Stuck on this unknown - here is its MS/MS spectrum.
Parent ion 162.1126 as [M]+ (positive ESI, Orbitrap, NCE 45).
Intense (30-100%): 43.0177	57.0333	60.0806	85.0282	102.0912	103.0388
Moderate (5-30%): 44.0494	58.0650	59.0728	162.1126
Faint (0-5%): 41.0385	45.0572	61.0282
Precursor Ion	C7H16NO3+
Fragments	103.0388 C4H7O3+, 102.0912 C5H12NO+, 85.0282 C4H5O2+, 60.0806 C3H10N+, 59.0728 C3H9N+, 58.0650 C3H8N+, 57.0333 C3H5O+, 43.0177 C2H3O+
Neutral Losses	C3H9N (trimethylamine) to 103.0388; C2H4O2 (acetic acid) to 102.0912
Diagnostic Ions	85.0282 = acylcarnitine marker, 60.0806 = protonated trimethylamine, 58.0650 = dimethyliminium
Formula	C7H16NO3+
Class	Organonitrogen compounds / Quaternary ammonium salts
Np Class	Fatty acids; Fatty esters
Groups	carboxylic acid; alcohol; quaternary ammonium
Name	L-carnitine
Smiles	C[N+](C)(C)CC(O)CC(=O)O
